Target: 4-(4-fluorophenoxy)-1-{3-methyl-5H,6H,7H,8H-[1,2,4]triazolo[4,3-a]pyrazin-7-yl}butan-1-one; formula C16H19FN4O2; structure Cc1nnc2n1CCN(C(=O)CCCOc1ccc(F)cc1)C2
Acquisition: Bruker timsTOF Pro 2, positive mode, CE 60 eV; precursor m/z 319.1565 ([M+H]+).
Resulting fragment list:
Ion m/z  relative abundance  ion
84.057  11  C3H6N3+
95.030  13  C6H4F+
96.056  43
97.046  6  C6H6F+
97.064  13  C6H9O+
109.046  3  C7H6F+
110.072  48
112.077  2  C6H10NO+
125.040  11  C7H6FO+
137.083  100
139.098  4
165.078  3
Collision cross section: 165.5
